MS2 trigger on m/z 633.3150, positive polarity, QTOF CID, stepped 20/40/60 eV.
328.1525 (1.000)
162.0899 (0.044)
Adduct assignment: [2M+Na]+
Determine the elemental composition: C17H23NO4
Can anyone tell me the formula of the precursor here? C34H46N2NaO8+
Please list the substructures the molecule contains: carboxylic acid, amide, methoxy, benzene ring, piperidine
Write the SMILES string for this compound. COC(C(=O)N1CCCCC1CCC(=O)O)c1ccccc1
